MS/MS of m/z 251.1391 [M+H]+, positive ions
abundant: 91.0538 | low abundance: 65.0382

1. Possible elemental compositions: C13H18N2O3 (+0.3 ppm), C11H20F2N2S (+1.2 ppm), C7H19N6O2P (+4.4 ppm); 5 CHNOPSFCl formulas within 5 ppm
2. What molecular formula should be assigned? C13H18N2O3
3. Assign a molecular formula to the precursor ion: C13H19N2O3+
4. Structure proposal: N1(C(=O)OCc2ccccc2)CCNC(CO)C1
5. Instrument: Orbitrap ID-X
6. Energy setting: 60% (normalized)
